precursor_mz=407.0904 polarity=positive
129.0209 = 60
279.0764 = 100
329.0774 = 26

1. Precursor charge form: [M+H]+
2. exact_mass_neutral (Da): 406.0833
3. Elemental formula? C21H15ClN4O3
4. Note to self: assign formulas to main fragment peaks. 279.0764 C16H11N2O3+; 129.0209 C5H6ClN2+
5. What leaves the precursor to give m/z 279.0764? C5H5ClN2
6. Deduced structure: COc1ccc(NC(=O)c2ccc(C#N)cc2)c(C(=O)Nc2ccc(Cl)cn2)c1
7. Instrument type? Orbitrap ID-X
8. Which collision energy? 15% (normalized)
